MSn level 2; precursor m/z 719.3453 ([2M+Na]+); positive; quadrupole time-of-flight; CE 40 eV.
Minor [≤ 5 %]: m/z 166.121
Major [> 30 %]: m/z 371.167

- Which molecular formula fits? C15H23F3N4O2
- How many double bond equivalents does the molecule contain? 5
